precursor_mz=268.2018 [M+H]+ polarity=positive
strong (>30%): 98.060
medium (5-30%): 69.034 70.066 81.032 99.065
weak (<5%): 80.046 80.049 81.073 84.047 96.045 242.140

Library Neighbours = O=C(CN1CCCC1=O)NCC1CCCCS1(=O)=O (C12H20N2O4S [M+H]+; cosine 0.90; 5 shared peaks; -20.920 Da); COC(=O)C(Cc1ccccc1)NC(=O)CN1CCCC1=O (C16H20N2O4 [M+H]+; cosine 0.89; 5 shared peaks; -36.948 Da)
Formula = C14H25N3O2
Precursor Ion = C14H26N3O2+
Fragments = 98.060 C5H8NO+; 70.066 C4H8N+; 69.034 C4H5O+
Smiles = O=C1CC(CNC(=O)NCC2CCCCCC2)CN1
Name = 1-(cycloheptylmethyl)-3-[(5-oxopyrrolidin-3-yl)methyl]urea
Instrument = Bruker timsTOF Pro 2
Collision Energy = 60 eV
Ccs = 169.5
